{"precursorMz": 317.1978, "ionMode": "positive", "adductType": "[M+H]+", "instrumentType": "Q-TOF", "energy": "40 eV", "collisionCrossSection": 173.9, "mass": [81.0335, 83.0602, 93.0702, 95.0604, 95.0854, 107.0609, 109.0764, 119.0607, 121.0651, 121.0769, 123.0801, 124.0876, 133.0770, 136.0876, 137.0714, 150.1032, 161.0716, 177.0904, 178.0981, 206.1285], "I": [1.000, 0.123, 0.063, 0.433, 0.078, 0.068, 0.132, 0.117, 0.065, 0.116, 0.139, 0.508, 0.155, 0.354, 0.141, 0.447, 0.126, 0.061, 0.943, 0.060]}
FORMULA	C17H24N4O2
GROUPS	lactam, secondary amine, furan, pyrazole
NAME	(5R,6S)-5-{[4-(furan-2-yl)butan-2-yl]amino}-6-(1-methyl-1H-pyrazol-4-yl)piperidin-2-one
SMILES	CC(CCc1ccco1)NC1CCC(=O)NC1c1cnn(C)c1
